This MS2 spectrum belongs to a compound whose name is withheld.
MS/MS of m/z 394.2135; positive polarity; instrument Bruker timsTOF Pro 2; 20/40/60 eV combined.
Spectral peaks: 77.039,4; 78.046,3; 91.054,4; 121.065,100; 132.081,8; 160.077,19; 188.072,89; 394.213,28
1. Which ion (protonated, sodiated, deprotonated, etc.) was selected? [M+H]+
2. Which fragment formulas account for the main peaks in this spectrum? 188.072 C11H10NO2+; 160.077 C10H10NO+; 121.065 C8H9O+
3. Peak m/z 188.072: C11H10NO2+
4. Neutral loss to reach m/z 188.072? C12H18N2O
5. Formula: C23H27N3O3
6. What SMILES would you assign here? COc1ccc(CN2CCN(C(=O)c3ccccc3N3CCCC3=O)CC2)cc1
7. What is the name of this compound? 1-(2-{4-[(4-methoxyphenyl)methyl]piperazine-1-carbonyl}phenyl)pyrrolidin-2-one
